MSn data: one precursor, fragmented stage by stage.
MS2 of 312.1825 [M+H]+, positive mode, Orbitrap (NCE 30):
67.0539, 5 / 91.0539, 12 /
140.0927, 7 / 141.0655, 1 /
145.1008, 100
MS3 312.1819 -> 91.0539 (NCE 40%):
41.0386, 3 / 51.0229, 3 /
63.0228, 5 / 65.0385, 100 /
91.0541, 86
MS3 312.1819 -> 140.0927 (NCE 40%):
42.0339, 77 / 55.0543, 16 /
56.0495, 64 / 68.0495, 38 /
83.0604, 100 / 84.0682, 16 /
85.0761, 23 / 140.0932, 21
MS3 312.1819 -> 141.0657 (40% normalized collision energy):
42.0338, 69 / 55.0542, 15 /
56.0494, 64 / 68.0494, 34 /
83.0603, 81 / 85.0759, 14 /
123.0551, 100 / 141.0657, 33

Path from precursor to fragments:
C17H22N5O+ -(C10H15N5O)-> C7H7+
C17H22N5O+ -(C12H12O)-> C5H10N5+
formula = C17H21N5O
smiles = O=C(N1CCC(c2nn[nH]n2)C1)C1(c2ccccc2)CCCC1
